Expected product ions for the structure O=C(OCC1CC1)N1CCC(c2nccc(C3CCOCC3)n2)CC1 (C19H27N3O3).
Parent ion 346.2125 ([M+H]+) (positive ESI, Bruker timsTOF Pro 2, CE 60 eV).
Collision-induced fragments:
119.0610 28
145.0762 27
157.0765 46
159.0923 35
171.0919 100
173.1072 44
183.0920 36
185.1075 82
199.1233 35
201.1386 28
231.1497 60
Collision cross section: 182.4
